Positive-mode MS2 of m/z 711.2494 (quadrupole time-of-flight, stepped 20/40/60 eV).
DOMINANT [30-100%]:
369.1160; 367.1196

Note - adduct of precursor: [2M+Na]+
Assigned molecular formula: C16H22ClFN2O3
Can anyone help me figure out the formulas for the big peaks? 367.1196 C16H22ClFN2NaO3+
